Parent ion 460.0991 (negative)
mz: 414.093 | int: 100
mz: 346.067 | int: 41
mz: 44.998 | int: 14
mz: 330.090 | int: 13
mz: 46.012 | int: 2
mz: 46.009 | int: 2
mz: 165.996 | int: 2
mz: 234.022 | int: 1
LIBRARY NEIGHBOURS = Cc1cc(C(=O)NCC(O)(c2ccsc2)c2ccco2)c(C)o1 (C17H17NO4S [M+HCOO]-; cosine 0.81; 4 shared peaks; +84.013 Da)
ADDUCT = [M+HCOO]-
FORMULA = C22H22ClNO3S
FRAGMENTS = 414.093 C22H21ClNO3S-, 346.067 C18H17ClNO2S-, 330.090 C18H17ClNO3-
RDBE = 12
SMILES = O=C(NCC(O)(c1ccsc1)c1ccco1)C1(c2ccc(Cl)cc2)CCCC1
INSTRUMENT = Orbitrap ID-X
COLLISION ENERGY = NCE 20
